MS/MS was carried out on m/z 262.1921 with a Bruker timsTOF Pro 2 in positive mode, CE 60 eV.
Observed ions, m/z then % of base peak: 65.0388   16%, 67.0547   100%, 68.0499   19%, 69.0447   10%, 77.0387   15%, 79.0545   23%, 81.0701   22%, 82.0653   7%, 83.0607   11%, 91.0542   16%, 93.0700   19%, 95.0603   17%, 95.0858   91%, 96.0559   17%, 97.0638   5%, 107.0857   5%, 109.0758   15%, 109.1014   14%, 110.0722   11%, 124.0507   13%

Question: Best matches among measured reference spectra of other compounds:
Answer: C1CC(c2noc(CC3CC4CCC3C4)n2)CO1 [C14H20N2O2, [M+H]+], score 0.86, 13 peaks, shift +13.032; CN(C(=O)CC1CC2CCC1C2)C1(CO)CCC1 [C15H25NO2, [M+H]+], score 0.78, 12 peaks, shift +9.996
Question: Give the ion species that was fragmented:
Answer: [M+H]+
Question: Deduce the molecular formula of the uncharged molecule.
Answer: C15H23N3O
Question: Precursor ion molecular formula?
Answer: C15H24N3O+
Question: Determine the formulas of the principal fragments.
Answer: 95.0858 C7H11+, 81.0701 C6H9+, 79.0545 C6H7+, 68.0499 C4H6N+, 67.0547 C5H7+
Question: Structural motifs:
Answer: amide; pyrazole
Question: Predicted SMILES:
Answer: CCN(C(=O)CC1CC2CCC1C2)c1cnn(C)c1
